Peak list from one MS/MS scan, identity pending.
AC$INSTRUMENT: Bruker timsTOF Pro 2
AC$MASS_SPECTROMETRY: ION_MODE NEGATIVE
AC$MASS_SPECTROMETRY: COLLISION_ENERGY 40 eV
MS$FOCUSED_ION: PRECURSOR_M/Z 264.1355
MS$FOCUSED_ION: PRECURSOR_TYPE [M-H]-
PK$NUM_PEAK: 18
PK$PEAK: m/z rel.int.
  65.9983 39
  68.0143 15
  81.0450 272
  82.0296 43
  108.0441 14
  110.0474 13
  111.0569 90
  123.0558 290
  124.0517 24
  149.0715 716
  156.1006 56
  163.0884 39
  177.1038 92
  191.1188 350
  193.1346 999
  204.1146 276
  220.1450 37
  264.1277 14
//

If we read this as [M-H]-, the neutral should be 264.1355 + 1.0073 = 265.1428 Da.
How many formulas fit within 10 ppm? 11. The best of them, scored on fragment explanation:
C13H19N3O3 +0.5 ppm, 98%
C7H20N7O2P +4.4 ppm, 100%
C11H16FN7 -8.8 ppm, 93%
Coverage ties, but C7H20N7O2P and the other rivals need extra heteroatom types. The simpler C13H19N3O3 is right (+0.5 ppm; RDBE 6).
MS2 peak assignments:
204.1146 C11H14N3O-, loss of acetic acid (C2H4O2)
191.1188 C11H15N2O-, loss of C2H3NO2
177.1038 C10H13N2O-, loss of C3H5NO2
149.0715 C8H9N2O-, loss of C5H9NO2
123.0558 C6H7N2O-, loss of C7H11NO2
111.0569 C5H7N2O-, loss of C8H11NO2
81.0450 C4H5N2-, loss of C9H13NO3
These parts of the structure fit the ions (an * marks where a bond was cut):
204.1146 *CC1CCCN(C(=O)c2cnn(C)c2)C1
111.0569 *C(=O)c1cnn(C)c1
81.0450 *c1cnn(C)c1
It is 3-[1-(1-methyl-1H-pyrazole-4-carbonyl)piperidin-3-yl]propanoic acid, C13H19N3O3; SMILES string Cn1cc(C(=O)N2CCCC(CCC(=O)O)C2)cn1.
